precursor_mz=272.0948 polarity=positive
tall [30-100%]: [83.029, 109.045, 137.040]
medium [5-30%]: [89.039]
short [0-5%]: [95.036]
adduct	[M+H]+
neutral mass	271.0869
formula	C13H10FN5O
fragments	137.040 C8H6FO+, 109.045 C7H6F+, 89.039 C7H5+
smiles	Cc1ccc(C(=O)Nc2ccnc3ncnn23)c(F)c1
instrument	Bruker timsTOF Pro 2
collision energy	60 eV
ccs	158.4
